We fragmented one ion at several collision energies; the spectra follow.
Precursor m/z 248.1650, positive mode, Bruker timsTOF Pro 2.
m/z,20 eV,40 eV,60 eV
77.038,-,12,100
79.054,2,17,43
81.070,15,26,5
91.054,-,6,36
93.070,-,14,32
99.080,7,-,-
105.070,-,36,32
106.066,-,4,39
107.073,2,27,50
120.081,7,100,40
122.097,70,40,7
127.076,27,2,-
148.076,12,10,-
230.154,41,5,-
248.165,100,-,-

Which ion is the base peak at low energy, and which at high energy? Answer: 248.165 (C15H22NO2+) and 77.038 (C6H5+), respectively.
Fragmented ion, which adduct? [M+H]+. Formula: C15H21NO2. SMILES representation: Cc1ccc(NC(=O)C2CCOC(C)C2)cc1C.
